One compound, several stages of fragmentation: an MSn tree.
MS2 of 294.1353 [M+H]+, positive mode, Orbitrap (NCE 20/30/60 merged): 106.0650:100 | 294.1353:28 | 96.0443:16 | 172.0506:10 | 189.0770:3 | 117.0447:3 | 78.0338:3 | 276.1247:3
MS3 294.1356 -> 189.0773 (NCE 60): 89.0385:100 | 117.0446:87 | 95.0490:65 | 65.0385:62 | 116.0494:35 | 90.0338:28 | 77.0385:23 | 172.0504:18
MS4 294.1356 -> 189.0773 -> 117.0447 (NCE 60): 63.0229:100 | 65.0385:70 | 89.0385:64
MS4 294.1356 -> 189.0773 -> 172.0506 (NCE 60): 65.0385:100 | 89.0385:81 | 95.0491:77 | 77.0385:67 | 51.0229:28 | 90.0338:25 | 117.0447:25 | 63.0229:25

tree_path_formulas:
C16H16N5O+ -(C7H7N)-> C9H9N4O+ -(C2H4N2O)-> C7H5N2+
C16H16N5O+ -(C7H7N)-> C9H9N4O+ -(H3N)-> C9H6N3O+
Molecular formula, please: C16H15N5O. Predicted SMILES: CC(NC(=O)c1cnn(-c2ccccc2)n1)c1ccccn1.
